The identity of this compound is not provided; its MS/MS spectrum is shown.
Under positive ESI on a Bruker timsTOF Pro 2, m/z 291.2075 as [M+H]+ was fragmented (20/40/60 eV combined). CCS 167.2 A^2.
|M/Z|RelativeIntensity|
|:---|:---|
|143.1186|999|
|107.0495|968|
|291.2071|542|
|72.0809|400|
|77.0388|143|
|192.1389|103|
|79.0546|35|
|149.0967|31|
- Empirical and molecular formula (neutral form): C17H26N2O2
- Give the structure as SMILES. CC(CCc1ccc(O)cc1)NC1CCN(C(C)C)C1=O
